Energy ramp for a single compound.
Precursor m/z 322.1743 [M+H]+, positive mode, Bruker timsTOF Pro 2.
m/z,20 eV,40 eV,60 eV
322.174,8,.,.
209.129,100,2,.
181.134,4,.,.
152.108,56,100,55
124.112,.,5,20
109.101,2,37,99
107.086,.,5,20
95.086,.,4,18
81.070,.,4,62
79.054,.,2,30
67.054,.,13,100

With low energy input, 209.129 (C11H17N2O2+) is the prominent product ion; with high energy input, 67.054 (C5H7+) is.
{"fragments": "209.129 C11H17N2O2+, 124.112 C8H14N+, 109.101 C8H13+, 107.086 C8H11+, 95.086 C7H11+, 81.070 C6H9+, 79.054 C6H7+, 67.054 C5H7+", "formula": "C14H22F3N3O2", "smiles": "CN(CC(F)(F)F)C(=O)CNC(=O)N1CCC2CCCCC21", "name": "N-methyl-2-[(octahydro-1H-indole-1-carbonyl)amino]-N-(2,2,2-trifluoroethyl)acetamide"}
